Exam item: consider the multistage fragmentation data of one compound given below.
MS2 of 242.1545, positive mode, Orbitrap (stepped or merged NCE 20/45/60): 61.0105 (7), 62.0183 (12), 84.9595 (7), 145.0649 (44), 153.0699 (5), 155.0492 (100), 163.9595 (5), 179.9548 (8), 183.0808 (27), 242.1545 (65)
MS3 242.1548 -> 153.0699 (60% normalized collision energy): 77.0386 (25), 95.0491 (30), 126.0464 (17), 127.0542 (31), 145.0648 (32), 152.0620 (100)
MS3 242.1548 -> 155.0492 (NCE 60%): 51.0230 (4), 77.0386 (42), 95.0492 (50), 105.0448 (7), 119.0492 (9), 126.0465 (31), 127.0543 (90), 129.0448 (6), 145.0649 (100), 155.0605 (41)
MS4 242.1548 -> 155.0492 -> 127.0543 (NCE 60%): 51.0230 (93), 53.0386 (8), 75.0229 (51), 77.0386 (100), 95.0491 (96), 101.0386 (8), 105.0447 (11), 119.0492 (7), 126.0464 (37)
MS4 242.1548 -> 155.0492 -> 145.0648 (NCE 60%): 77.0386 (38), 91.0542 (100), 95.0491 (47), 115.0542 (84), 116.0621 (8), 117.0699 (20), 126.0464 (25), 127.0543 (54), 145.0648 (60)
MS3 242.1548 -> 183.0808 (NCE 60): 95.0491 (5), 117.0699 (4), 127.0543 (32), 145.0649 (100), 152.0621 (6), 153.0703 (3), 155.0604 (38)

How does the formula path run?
C16H20NO+ -(C4H11NO)-> C12H9+
C16H20NO+ -(C5H13N)-> C11H7O+ -(CO)-> C10H7+
C16H20NO+ -(C3H9N)-> C13H11O+
ADDUCT	[M]+
FORMULA	C16H20NO+
SMILES	C[N+](C)(C)CCC(=O)c1ccc2ccccc2c1
NAME	beta-NETA
